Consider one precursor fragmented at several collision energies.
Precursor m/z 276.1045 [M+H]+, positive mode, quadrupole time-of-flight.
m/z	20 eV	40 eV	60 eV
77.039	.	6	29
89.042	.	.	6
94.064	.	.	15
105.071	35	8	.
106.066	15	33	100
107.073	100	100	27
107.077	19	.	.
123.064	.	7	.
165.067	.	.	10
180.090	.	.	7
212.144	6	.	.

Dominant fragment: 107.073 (C7H9N+) at low energy, 106.066 (C7H8N+) at high energy.
Predicted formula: C15H17NO2S. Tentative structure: Cc1ccccc1NS(=O)(=O)c1ccc(C)cc1C.
